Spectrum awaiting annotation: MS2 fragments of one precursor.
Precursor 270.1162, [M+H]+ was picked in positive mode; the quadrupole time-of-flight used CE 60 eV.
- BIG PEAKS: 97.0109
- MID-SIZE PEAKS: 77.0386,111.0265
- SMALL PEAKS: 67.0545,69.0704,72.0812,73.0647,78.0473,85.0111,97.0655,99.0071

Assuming [M+H]+, subtracting the adduct gives 270.1162 - 1.0073 = 269.1089 Da for the neutral.
My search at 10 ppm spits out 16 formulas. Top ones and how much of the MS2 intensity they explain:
C13H19NO3S +1.3 ppm, 100%
C8H14F3N5O2 -3.8 ppm, 96%
C7H20N5O2PS +5.2 ppm, 96%
C9H18F2N3O2P -5.7 ppm, 96%
C13H19NO3S (+1.3 ppm, RDBE 5) gives the best fit to the product ions.
Major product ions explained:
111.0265 C6H7S+, loss of C7H13NO3
97.0109 C5H5S+, loss of C8H15NO3
77.0386 C6H5+, loss of C7H15NO3S
73.0647 C4H9O+, loss of C9H11NO2S
72.0812 C4H10N+, loss of C9H10O3S
Verdict: N(C(=O)CCc1ccsc1)C(C)(CC)CC(=O)O (formula C13H19NO3S).
Caveat: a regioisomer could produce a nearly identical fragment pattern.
